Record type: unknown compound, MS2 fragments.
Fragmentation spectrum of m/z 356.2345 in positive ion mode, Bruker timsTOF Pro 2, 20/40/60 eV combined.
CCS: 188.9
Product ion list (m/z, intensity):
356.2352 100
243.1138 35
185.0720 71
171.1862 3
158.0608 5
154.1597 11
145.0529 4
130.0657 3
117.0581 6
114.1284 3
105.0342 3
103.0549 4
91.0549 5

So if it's [M+H]+, the molecule itself is 356.2345 - 1.0073 = 355.2272 Da.
30 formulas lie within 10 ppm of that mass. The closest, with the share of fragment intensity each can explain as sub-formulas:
C12H31FN7O2P +3.2 ppm, 38%
C21H29N3O2 +3.5 ppm, 100%
C11H27F2N9O2 +4.6 ppm, 38%
C16H30ClN7 +5.9 ppm, 95%
We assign C21H29N3O2, which fits the MS/MS peaks best (+3.5 ppm; RDBE = 9).
Going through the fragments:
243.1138 C14H15N2O2+, loss of C7H15N
185.0720 C11H9N2O+, loss of C10H21NO
154.1597 C10H20N+, loss of C11H10N2O2
117.0581 C8H7N+, loss of C13H23N2O2
91.0549 C7H7+, loss of C14H23N3O2
Suggested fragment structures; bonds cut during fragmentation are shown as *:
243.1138 *CC(C)NC(=O)Cc1cc(-c2ccccc2)on1
154.1597 *C(C)CN1CC(C)CC(C)C1
The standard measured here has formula C21H29N3O2 and structure CC1CC(C)CN(CC(C)NC(=O)Cc2cc(-c3ccccc3)on2)C1.
